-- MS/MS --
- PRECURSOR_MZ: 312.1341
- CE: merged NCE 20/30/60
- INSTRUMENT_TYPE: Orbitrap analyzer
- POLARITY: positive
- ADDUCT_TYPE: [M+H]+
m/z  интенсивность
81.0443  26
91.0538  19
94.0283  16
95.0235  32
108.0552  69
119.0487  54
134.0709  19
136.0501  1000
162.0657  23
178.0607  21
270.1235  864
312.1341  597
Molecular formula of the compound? C17H17N3O3
Connectivity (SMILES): COc1ccc(C2CC(=O)c3cnc(NC(C)=O)nc3C2)cc1
